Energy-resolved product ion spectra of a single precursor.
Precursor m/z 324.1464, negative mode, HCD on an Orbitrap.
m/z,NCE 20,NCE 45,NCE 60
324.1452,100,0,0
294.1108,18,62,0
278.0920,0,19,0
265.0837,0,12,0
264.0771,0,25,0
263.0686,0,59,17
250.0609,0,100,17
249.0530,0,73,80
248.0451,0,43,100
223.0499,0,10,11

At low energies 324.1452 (C17H18N5O2-) dominates the spectrum; 248.0451 (C14H6N3O2-) does so at high energies.
ADDUCT: [M-H]-
FRAGMENTS: 294.1108 C16H14N4O2-; 278.0920 C16H12N3O2-; 265.0837 C15H11N3O2-; 264.0771 C15H10N3O2-; 263.0686 C15H9N3O2-; 250.0609 C14H8N3O2-; 249.0530 C14H7N3O2-; 248.0451 C14H6N3O2-
FORMULA: C17H19N5O2
CLASS: Isoquinoline quinones
SMILES: NCCNc1ccc(NCCN)c2c1C(=O)c1ccncc1C2=O
NAME: Pixantrone
